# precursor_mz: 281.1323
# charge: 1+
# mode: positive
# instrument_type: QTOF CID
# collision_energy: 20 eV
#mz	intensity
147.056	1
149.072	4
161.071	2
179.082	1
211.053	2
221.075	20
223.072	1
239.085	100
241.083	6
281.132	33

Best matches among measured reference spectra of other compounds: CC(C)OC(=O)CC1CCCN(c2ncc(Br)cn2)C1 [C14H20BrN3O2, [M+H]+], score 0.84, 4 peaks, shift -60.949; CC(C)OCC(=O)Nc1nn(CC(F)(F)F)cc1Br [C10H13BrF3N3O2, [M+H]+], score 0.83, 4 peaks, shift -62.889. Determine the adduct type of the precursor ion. [M+H]+. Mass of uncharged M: 280.1245. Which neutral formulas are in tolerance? C14H17F5 (-0.1 ppm), C14H20N2O2S (+1.7 ppm), C12H22FO4P (+3.7 ppm), C11H18F6O (-4.1 ppm), C11H18F2N2O4 (+5.6 ppm); 23 CHNOPSFCl formulas within 10 ppm. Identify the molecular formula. C14H20N2O2S. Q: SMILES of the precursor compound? CC(C)OC(=O)c1cccnc1N1CCCSCC1.
